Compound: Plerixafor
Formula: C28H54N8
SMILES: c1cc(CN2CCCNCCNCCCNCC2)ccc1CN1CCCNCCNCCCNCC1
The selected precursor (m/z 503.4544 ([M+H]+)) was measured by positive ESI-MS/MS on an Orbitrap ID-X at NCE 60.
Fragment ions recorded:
<productMz>58.0647 72.0802 84.0802 99.0909 105.0693 113.1068 127.1223</productMz>
<I>0.50 0.28 1.00 0.29 0.84 0.46 0.57</I>
<ion>"" "" "" "" "C8H9+" "" ""</ion>
